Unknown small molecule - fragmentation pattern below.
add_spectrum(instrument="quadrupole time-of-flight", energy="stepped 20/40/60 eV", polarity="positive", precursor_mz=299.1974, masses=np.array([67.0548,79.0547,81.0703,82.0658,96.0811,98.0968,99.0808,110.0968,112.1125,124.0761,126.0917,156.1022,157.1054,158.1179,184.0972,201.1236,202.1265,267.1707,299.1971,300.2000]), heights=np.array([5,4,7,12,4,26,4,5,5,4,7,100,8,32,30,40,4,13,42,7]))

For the [M+H]+ case the neutral comes to 299.1974 - 1.0073 = 298.1901 Da.
16 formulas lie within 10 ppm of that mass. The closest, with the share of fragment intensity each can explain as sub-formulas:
C15H26N2O4 +2.9 ppm, 90%
C13H28F2N2OS +3.6 ppm, 41%
C9H27N6O3P +6.4 ppm, 25%
C8H23FN8O3 +8.1 ppm, 31%
C15H26N2O4 accounts for m/z 156.1022 as C8H14NO2+, something the runner-up C13H28F2N2OS cannot do.
Formula C15H26N2O4 matches the most product ion signal (+2.9 ppm, 4 rings plus double bonds).
My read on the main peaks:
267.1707 C14H23N2O3+, loss of methanol (CH4O)
201.1236 C9H17N2O3+, loss of C6H10O
184.0972 C9H14NO3+, loss of C6H13NO
158.1179 C8H16NO2+, loss of C7H11NO2
156.1022 C8H14NO2+, loss of C7H13NO2
98.0968 C6H12N+, loss of C9H15NO4
82.0658 C5H8N+, loss of C10H19NO4
Note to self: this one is COCC(NC(=O)N1CC(C)C(C)(C(=O)OC)C1)C1CC1, C15H26N2O4.
